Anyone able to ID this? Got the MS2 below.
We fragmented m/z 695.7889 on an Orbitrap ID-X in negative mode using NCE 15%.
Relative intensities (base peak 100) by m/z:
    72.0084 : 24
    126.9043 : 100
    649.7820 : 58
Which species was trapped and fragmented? [M+HCOO]-
Which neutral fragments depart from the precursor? CH2O2 (formic acid from the adduct) to 649.7820
Write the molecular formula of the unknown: C15H12I3NO4
Anyone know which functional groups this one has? carboxylic acid, phenol, primary amine, benzene ring
State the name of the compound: liothyronine
2D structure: NC(Cc1cc(I)c(Oc2ccc(O)c(I)c2)c(I)c1)C(=O)O
Which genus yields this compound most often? Homo
